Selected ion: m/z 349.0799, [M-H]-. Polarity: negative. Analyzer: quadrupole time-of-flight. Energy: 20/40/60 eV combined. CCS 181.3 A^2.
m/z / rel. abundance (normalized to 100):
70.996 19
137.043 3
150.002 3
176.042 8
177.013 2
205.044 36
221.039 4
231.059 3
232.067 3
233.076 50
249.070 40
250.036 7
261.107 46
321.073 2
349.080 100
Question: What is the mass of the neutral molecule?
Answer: 350.0871
Question: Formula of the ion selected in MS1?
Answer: C15H17N4O2S2-
Question: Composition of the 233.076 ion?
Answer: C12H13N2OS-
Question: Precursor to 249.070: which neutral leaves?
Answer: C3H4N2S
Question: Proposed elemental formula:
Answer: C15H18N4O2S2
Question: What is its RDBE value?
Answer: 9
Question: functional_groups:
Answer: amide, thiophene
Question: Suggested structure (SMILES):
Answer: CCNC(=O)c1c(NC(=O)c2snnc2C)sc2c1CCCC2
